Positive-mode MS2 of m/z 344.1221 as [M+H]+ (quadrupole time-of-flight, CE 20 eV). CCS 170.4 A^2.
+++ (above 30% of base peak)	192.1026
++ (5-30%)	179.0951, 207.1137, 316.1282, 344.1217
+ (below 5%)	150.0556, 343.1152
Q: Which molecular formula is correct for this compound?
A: C15H16F3N3O3
Q: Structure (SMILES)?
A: COc1ccc2c(c1)N(Cc1nc(CC(F)(F)F)no1)CC(C)O2
